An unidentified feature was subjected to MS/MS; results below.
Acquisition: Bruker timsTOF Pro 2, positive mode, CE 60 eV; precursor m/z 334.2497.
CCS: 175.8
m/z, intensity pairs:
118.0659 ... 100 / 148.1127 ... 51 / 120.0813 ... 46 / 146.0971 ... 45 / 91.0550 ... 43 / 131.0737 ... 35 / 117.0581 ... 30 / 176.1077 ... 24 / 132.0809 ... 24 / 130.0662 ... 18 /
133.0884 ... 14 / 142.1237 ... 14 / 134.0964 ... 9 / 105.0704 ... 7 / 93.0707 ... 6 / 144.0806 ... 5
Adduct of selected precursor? [M+H]+. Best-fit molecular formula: C19H31N3O2. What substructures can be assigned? alcohol, secondary amine, tertiary amine, aniline nitrogen, benzene ring, piperidine, morpholine. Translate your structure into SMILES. OCCN1CCC(CNCc2ccccc2N2CCOCC2)CC1.
